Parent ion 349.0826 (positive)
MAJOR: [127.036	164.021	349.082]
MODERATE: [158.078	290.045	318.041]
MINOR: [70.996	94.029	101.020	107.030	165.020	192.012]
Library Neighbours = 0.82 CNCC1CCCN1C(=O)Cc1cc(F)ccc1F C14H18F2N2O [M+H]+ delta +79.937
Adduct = [M+H]+
Formula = C17H14F2N2O2S
Fragments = 318.041 C16H10F2NO2S+; 158.078 C8H10F2N+; 127.036 C7H5F2+
Smiles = CN(Cc1ccc(F)c(F)c1)C(=O)Cc1csc(-c2ccoc2)n1
Instrument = Bruker timsTOF Pro 2
Collision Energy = stepped 20/40/60 eV
Ccs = 178.3
